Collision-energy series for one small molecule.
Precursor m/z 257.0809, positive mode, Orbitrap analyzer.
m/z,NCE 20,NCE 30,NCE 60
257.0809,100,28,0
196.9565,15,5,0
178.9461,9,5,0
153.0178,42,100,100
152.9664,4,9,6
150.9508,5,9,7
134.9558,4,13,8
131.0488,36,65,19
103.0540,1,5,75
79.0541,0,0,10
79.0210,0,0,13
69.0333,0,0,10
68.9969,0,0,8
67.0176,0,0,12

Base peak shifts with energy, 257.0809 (C15H13O4+) first, then 153.0178 (C7H5O4+) at the top of the ramp.
adduct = [M+H]+
fragments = 153.0178 C7H5O4+, 131.0488 C9H7O+, 103.0540 C8H7+, 79.0541 C6H7+
formula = C15H12O4
smiles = O=C(C=Cc1ccccc1)c1c(O)cc(O)cc1O
name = Pinocembrin chalcone
reported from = Populus szechuanica, Populus laurifolia, among others
